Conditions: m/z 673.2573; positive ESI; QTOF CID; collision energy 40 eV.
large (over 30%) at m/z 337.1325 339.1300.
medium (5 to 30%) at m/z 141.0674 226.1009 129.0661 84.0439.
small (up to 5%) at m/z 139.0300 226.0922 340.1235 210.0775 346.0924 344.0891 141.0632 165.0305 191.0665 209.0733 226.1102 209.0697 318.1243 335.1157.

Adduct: [2M+H]+
Formula: C17H21ClN2O3
Fragments: 226.1009 C12H17ClNO+, 141.0674 C6H9N2O2+, 129.0661 C5H9N2O2+
Groups: amide, lactam, benzene ring, aryl chloride
Smiles: N1C(=O)CCC1C(=O)NCC1(c2ccccc2Cl)CCOCC1
